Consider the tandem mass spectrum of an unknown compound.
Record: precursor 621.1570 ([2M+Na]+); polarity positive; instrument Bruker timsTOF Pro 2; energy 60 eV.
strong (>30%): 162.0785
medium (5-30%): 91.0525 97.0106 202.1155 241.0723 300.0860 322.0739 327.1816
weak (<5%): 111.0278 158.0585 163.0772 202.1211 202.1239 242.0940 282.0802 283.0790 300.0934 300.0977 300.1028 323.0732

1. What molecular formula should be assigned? C14H13N5OS
2. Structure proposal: O=C(CCc1ccsc1)Nc1nnc(-c2ccccn2)[nH]1
